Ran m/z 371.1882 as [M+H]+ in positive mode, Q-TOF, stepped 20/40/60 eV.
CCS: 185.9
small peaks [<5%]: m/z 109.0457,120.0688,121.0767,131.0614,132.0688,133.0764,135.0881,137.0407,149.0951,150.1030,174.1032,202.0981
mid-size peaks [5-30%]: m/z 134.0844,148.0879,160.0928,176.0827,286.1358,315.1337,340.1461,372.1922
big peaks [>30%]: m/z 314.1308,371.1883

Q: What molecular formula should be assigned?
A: C20H23FN4O2
Q: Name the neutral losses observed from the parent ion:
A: CH5N (methylamine) to 340.1461
Q: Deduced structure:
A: CN1CCN(c2cc(CNC(=O)C3Cc4cc(F)ccc4O3)ccn2)CC1
Q: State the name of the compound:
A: 5-fluoro-N-{[2-(4-methylpiperazin-1-yl)pyridin-4-yl]methyl}-2,3-dihydro-1-benzofuran-2-carboxamide
